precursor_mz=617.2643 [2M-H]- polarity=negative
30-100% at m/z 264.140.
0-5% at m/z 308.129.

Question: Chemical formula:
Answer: C19H19NO3
Question: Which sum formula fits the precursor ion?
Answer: C38H37N2O6-
Question: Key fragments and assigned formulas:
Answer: 264.140 C18H18NO-
Question: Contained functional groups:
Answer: carboxylic acid, amide, benzene ring
Question: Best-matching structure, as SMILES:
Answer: CC(C(=O)O)c1cccc(NC(=O)c2cccc3c2CCC3)c1
Question: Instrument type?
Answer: Bruker timsTOF Pro 2
Question: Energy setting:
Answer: 40 eV
Question: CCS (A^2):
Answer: 241.2
